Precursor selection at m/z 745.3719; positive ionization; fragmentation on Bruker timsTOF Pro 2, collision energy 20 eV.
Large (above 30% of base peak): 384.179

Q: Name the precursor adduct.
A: [2M+Na]+
Q: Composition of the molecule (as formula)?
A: C21H23N5O
